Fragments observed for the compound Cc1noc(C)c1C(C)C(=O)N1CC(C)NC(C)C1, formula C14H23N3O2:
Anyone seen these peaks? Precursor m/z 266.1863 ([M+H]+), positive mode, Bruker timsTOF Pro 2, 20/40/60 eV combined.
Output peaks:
82.066|60
98.097|7
113.108|6
115.124|62
124.076|98
209.129|39
249.161|20
266.187|100
